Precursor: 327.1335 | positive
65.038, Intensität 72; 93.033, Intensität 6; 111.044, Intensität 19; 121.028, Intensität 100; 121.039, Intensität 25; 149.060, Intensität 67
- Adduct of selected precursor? [M+H]+
- Write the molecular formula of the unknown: C18H18N2O4
- Count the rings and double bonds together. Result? 11
- Molecular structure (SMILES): CCOc1ccc(C(=O)NN2C(=O)C3C4C=CC(C4)C3C2=O)cc1
- MS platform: Orbitrap ID-X, MSn scans merged into one pseudo-MS2
- CE: NCE 15/20/40/60 merged
